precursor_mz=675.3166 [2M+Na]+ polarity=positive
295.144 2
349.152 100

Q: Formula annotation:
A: C19H22N2O3
Q: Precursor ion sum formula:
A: C38H44N4NaO6+
Q: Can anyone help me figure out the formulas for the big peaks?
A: 349.152 C19H22N2NaO3+
Q: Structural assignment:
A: CCC(=O)Nc1cccc(C(=O)Nc2cccc(C(C)OC)c2)c1
Q: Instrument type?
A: Bruker timsTOF Pro 2
Q: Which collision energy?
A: 20 eV
Q: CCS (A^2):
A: 251.0
